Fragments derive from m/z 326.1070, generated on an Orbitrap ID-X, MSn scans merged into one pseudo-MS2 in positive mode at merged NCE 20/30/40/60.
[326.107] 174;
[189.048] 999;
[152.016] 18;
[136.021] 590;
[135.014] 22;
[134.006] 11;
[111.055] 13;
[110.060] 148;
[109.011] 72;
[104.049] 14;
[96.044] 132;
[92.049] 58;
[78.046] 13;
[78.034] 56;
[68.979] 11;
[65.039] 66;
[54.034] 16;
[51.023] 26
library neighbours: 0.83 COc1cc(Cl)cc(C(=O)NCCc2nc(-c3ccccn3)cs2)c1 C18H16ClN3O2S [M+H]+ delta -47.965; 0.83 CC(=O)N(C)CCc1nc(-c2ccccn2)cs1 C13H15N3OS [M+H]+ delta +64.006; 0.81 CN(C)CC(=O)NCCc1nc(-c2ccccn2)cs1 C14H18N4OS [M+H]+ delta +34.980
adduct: [M+H]+
formula: C16H15N5OS
smiles: Cc1cnc(C(=O)NCCc2nc(-c3ccccn3)cs2)cn1
